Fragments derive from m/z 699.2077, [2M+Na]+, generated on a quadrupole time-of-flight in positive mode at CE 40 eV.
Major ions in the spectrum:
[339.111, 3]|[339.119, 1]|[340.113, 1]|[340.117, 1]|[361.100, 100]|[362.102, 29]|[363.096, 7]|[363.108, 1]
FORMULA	C19H18N2O2S
PRECURSOR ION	C38H36N4NaO4S2+
